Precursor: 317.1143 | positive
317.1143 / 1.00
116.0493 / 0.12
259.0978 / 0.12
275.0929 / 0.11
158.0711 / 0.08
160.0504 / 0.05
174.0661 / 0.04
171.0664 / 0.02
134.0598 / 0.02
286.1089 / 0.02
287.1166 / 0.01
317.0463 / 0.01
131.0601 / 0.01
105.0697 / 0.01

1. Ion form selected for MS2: [M+H]+
2. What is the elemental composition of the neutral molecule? C17H12N6O
3. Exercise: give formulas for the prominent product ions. 275.0929 C16H11N4O+, 259.0978 C16H11N4+, 116.0493 C8H6N+
4. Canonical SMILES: C(c1ccccc1C#N)n1c(-c2nonc2N)nc2ccccc21
5. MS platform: Orbitrap ID-X
6. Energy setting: 20% (normalized)
